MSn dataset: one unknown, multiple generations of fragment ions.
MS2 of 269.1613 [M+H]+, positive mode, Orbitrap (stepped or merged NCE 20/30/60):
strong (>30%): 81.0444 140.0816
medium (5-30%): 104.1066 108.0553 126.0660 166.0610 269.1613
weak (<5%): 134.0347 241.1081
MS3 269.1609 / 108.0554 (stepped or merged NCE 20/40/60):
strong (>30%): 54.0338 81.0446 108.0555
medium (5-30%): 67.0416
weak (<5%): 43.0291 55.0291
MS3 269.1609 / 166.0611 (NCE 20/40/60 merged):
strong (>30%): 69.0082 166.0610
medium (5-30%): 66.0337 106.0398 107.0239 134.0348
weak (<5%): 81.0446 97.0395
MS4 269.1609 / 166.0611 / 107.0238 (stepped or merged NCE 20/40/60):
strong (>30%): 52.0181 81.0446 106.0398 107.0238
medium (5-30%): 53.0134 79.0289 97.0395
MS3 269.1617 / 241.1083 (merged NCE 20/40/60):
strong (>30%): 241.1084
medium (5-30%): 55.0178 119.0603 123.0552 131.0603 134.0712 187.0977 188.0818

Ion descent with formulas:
C12H21N4O3+, minus C7H15NO3 gives C5H6N3+
C12H21N4O3+, minus C5H13NO gives C7H8N3O2+, minus C2H5NO gives C5H3N2O+
Suggest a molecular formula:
C12H20N4O3
SMILES:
COCc1ccnc(NC(=O)NC(CO)C(C)C)n1
